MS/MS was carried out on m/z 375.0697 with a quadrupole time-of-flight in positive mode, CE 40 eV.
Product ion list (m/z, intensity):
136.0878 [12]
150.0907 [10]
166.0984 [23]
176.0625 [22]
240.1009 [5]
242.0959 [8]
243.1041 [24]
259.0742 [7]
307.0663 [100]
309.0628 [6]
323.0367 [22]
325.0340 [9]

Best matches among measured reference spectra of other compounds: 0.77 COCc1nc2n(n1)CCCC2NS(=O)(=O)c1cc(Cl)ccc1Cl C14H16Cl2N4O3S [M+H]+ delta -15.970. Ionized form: [M+H]+. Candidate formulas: C14H16ClFN4O3S (+2.3 ppm), C12H18ClF2N2O5P (+3.8 ppm), C15H8F6N4O (+5.9 ppm); 189 CHNOPSFCl formulas within 10 ppm. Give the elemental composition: C14H16ClFN4O3S. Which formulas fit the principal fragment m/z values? 323.0367 C13H12ClN4O2S+, 307.0663 C13H12FN4O2S+. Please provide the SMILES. COCc1nc2n(n1)CCCC2NS(=O)(=O)c1c(F)cccc1Cl.
